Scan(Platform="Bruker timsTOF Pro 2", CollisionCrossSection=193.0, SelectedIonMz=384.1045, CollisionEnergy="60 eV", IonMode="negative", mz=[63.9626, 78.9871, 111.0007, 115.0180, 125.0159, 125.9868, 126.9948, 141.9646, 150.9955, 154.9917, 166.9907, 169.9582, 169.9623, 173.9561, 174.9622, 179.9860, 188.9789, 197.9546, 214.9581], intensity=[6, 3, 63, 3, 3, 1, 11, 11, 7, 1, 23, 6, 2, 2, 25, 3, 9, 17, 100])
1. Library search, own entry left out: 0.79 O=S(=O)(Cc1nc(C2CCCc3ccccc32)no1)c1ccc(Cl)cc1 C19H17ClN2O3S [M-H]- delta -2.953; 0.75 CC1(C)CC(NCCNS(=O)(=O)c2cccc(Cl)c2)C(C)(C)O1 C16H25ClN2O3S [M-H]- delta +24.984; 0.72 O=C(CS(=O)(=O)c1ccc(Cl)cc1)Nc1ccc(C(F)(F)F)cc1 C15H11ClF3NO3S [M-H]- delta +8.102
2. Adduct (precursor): [M-H]-
3. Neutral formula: C18H24ClNO4S
4. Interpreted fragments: 214.9581 C8H4ClO3S-, 174.9622 C6H4ClO2S-, 111.0007 C6H4Cl-
5. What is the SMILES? CC1(C)CN(C(=O)CS(=O)(=O)c2ccc(Cl)cc2)CC2(CCCC2)O1
